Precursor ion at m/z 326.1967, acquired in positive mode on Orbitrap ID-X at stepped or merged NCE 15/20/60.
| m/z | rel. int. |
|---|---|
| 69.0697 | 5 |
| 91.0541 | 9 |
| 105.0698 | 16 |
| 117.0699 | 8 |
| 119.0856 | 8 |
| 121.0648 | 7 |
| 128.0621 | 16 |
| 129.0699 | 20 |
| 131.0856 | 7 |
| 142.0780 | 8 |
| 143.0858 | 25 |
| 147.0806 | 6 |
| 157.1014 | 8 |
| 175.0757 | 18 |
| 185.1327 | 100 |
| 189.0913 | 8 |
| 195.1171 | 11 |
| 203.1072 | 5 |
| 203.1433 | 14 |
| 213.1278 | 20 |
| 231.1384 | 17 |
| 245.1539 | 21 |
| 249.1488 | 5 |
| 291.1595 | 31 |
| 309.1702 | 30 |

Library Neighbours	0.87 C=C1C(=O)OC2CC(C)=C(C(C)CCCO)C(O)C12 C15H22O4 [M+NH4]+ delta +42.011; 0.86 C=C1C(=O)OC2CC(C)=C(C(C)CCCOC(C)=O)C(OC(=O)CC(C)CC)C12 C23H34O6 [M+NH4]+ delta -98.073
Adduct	[M+NH4]+
Formula	C17H24O5
Fragments	309.1702 C17H25O5+, 291.1595 C17H23O4+, 185.1327 C14H17+
Class	Lipids and lipid-like molecules > Prenol lipids > Terpene lactones
Name	Inulicin
Smiles	C(C)(CCCOC(C)=O)C1=C(C)CC2OC(=O)C(=C)C2C1O
Reported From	Pentanema britannicum, Inula japonica
